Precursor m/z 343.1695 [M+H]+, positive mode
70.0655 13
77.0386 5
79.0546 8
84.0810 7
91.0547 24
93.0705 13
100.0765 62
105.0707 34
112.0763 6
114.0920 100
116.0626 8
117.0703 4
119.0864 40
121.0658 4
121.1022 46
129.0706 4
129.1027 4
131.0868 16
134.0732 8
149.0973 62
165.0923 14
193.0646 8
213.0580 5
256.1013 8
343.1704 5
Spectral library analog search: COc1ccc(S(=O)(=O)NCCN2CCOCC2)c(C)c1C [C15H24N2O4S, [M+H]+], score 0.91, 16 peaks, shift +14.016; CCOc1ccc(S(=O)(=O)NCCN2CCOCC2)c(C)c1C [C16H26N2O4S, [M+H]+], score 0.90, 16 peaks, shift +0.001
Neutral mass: 342.1613
Which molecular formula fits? C16H26N2O4S
Which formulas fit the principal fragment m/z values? 149.0973 C10H13O+; 131.0868 C10H11+; 121.1022 C9H13+; 119.0864 C9H11+; 114.0920 C6H12NO+; 105.0707 C8H9+; 100.0765 C5H10NO+; 70.0655 C4H8N+
Do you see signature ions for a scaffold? 100.0765 = methylene-morpholinium
Suggested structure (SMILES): COc1c(C)cc(S(=O)(=O)NCCN2CCOCC2)c(C)c1C
Instrument: Bruker timsTOF Pro 2
CE: 40 eV
Collision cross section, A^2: 181.7
